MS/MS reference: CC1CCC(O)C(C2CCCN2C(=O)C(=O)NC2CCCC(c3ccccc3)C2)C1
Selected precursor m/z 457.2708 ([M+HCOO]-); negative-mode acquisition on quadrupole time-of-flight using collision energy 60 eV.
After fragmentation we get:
- Tall (>30%): 180.1394; 182.1542
- Medium (5-30%): 111.0810
- Short (<5%): 162.1288
CCS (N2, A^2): 215.3
